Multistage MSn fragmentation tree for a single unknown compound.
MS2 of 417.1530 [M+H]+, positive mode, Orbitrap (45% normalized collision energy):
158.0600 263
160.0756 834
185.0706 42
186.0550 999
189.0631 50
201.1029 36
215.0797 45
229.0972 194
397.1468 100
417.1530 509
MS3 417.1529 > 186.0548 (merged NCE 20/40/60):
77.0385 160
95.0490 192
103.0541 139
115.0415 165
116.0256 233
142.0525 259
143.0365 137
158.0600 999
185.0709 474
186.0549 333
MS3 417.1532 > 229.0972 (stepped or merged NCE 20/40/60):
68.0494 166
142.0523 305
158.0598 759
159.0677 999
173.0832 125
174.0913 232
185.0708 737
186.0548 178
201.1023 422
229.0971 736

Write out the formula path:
C21H20F3N4O2+ -(C10H12F3N3)-> C11H8NO2+
C21H20F3N4O2+ -(C8H7F3N2)-> C13H13N2O2+
FORMULA: C21H19F3N4O2
SMILES: COc1ccc2nccc(C(=O)N3CCN(c4ccc(C(F)(F)F)cn4)CC3)c2c1
